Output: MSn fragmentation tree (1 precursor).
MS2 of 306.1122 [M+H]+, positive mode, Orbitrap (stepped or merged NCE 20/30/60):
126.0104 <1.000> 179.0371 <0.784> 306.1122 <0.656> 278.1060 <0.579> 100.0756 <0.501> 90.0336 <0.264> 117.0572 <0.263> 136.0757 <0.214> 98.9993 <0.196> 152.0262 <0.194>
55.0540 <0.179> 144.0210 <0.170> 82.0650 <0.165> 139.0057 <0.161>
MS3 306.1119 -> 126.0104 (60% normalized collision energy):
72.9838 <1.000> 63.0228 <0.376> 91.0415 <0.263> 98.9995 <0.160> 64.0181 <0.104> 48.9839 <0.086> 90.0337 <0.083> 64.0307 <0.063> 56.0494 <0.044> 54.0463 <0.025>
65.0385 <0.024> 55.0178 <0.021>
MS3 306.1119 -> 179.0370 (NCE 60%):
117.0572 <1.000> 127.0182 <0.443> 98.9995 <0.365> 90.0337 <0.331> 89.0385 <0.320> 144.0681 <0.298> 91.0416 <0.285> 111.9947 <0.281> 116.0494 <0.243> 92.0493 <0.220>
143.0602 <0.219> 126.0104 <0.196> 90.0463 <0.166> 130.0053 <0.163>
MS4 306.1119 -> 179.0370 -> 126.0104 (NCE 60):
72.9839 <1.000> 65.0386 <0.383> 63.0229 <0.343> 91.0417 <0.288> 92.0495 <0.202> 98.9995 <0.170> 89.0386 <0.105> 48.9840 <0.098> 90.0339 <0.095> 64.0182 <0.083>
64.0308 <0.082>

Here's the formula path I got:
C14H17ClN5O+ -(C8H12N4O)-> C6H5ClN+
Empirical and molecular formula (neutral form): C14H16ClN5O. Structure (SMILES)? O=C1CCCCN1Cc1cn(Cc2cncc(Cl)c2)nn1.
